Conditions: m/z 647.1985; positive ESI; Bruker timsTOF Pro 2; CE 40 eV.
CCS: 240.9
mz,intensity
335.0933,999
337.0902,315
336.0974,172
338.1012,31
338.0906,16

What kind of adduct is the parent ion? [2M+Na]+. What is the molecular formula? C15H18ClFN2O2. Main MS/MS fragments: 335.0933 C15H18ClFN2NaO2+.
